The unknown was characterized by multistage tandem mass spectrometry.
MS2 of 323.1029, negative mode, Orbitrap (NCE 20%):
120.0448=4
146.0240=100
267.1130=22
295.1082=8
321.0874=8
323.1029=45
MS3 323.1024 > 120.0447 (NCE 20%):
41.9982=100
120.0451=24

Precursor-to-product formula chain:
C18H15N2O4- -(C11H9NO3)-> C7H6NO-
1. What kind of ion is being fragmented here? [M-H]-
2. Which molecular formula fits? C18H16N2O4
3. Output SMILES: c12ccccc1C(O)N(CCN1C(=O)c3ccccc3C1O)C2=O
